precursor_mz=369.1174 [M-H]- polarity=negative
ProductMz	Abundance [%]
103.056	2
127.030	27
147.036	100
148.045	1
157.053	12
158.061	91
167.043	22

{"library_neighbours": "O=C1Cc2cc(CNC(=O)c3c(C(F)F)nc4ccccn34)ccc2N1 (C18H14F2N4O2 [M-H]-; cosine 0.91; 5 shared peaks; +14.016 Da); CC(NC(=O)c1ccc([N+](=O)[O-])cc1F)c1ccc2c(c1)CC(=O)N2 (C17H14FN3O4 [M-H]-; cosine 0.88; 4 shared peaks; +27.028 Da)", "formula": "C19H16F2N4O2", "groups": "amide; lactam; benzene ring; pyridine; imidazole", "smiles": "CC(NC(=O)c1c(C(F)F)nc2ccccn12)c1ccc2c(c1)CC(=O)N2", "instrument": "Bruker timsTOF Pro 2", "collision_energy": "60 eV", "ccs": "190.3"}
